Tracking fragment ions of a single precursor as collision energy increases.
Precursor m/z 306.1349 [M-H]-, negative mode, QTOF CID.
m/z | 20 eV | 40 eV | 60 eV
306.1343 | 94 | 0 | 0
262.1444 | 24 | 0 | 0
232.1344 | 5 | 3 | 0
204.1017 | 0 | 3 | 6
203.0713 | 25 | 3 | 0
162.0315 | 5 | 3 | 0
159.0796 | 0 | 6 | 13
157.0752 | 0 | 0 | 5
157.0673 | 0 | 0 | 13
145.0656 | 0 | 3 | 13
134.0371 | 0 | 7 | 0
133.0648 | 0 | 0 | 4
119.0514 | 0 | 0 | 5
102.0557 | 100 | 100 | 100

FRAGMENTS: 262.1444 C15H20NO3-, 203.0713 C12H11O3-, 159.0796 C11H11O-, 157.0673 C11H9O-, 145.0656 C10H9O-, 102.0557 C4H8NO2-
FORMULA: C16H21NO5
SMILES: O1CCCOc2cc(CCC(=O)N(CC)CC(=O)O)ccc21
